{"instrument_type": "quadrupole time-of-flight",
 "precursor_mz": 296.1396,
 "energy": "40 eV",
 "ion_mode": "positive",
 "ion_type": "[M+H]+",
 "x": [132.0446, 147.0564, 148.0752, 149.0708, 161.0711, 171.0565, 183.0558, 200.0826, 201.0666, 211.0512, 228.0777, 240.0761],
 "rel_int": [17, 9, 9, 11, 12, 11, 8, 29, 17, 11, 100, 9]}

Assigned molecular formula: C17H17N3O2
Identify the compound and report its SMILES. N#CC1(C(=O)Nc2ccc3c(c2)CC(=O)N3)CC12CCCC2
